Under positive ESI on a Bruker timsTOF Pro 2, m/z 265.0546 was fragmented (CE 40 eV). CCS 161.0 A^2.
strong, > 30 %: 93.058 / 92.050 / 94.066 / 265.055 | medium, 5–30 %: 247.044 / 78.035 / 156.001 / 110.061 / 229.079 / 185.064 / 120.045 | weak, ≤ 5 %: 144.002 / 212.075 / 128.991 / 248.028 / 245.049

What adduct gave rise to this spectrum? [M+H]+. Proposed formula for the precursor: C13H11ClFN2O+. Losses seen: H3N (ammonia) to 248.028; H2O (water) to 247.044; ClH (hydrogen chloride) to 229.079. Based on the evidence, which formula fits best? C13H10ClFN2O. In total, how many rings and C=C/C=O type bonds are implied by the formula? 9. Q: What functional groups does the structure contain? amide; benzene ring; pyridine; aryl fluoride; aryl chloride. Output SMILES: Cc1ccc(C(=O)Nc2cccc(Cl)c2F)cn1.
